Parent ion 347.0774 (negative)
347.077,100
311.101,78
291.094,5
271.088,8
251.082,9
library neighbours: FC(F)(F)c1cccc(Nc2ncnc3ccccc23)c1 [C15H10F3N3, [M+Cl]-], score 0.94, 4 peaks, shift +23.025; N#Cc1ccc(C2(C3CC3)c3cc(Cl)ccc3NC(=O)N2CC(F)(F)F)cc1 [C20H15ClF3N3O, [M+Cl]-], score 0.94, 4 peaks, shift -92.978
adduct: [M+Cl]-
formula: C15H15F3N2O2
fragments: 311.101 C15H14F3N2O2-, 291.094 C15H13F2N2O2-, 271.088 C15H12FN2O2-
smiles: N#CCCCNC(=O)C1Cc2ccccc2OC1C(F)(F)F
instrument: Orbitrap ID-X
collision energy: NCE 15
